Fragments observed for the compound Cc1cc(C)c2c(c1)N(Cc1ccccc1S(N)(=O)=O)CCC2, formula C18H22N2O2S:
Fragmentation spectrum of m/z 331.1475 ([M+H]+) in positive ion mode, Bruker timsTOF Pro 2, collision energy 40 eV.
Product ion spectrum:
mz,intensity
145.0890,3
146.0967,20
160.1125,24
161.1204,100
CCS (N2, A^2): 173.2
